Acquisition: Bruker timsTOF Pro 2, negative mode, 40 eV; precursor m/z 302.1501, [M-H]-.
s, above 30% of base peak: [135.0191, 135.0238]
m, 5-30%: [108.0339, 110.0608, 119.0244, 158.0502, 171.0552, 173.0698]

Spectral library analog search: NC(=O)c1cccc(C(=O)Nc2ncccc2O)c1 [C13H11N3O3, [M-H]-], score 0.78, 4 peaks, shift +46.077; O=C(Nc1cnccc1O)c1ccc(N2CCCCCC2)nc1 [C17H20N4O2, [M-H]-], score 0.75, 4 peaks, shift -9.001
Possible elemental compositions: C13H25ClF3NO (-1.0 ppm), C11H21F4N3O2 (+1.3 ppm), C14H23F2N3S (-2.3 ppm), C16H21N3O3 (-3.0 ppm), C14H20F3N3O (+5.0 ppm); 20 CHNOPSFCl formulas within 10 ppm
Neutral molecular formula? C16H21N3O3
Molecular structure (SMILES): COc1ccncc1NC(=O)C1CCCN(C(=O)C2CC2)C1
Compound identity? 1-cyclopropanecarbonyl-N-(4-methoxypyridin-3-yl)piperidine-3-carboxamide
